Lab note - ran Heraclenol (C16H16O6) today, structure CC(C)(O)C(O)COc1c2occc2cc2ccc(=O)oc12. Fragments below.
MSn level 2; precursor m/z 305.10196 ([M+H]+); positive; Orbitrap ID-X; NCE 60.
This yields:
41.03854=10 C3H5+; 43.01777=12 C2H3O+; 57.06965=12 C4H9+; 65.03828=24 C5H5+; 67.05393=84 C5H7+; 89.03844=13; 129.03320=14; 131.04880=30; 145.02817=36; 147.04382=100; 157.02811=25 C10H5O2+; 159.04366=11 C10H7O2+; 173.02327=78 C10H5O3+; 175.03903=32 C10H7O3+; 201.01772=11 C11H5O4+; 203.03374=78 C11H7O4+
